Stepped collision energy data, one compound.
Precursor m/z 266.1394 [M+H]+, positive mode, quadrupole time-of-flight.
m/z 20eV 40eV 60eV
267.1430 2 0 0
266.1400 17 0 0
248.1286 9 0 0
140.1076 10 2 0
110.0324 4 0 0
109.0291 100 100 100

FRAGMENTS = 109.0291 C6H5O2+
FORMULA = C14H19NO4
SMILES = Cc1ccc(C(=O)N2CCCCC2CCC(=O)O)o1
